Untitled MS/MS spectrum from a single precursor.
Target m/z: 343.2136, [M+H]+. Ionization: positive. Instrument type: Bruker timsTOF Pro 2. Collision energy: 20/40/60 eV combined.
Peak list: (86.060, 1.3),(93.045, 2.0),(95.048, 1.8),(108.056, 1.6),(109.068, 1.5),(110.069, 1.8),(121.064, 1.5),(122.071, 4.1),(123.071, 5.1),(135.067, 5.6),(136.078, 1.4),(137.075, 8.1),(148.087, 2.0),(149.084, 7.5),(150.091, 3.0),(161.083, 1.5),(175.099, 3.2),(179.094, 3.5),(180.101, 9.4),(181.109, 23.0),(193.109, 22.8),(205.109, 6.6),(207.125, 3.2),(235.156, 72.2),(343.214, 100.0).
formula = C19H26N4O2
smiles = CCC(CNc1cc(N2CCOCC2)ncn1)Oc1cccc(C)c1
name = N-[2-(3-methylphenoxy)butyl]-6-(morpholin-4-yl)pyrimidin-4-amine
